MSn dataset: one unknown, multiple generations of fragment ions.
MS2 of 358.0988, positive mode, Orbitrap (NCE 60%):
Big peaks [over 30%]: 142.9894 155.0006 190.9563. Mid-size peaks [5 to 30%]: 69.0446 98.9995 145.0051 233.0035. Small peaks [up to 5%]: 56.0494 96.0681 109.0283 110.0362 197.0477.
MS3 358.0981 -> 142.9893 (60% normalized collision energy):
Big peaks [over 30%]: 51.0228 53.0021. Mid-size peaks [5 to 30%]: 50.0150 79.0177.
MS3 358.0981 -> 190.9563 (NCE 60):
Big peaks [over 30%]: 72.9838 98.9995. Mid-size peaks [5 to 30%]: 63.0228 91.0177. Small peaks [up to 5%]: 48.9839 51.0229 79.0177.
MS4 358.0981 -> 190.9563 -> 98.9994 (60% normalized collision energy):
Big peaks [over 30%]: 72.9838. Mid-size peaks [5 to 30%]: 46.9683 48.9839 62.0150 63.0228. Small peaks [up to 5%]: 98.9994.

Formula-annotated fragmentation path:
C15H21ClN3O3S+ -(C9H17N3)-> C6H4ClO3S+ -(CO3S)-> C5H4Cl+
ADDUCT	[M+H]+
FORMULA	C15H20ClN3O3S
SMILES	c1c(S(=O)(=O)NCCCn2ccnc2)ccc(Cl)c1OCCC
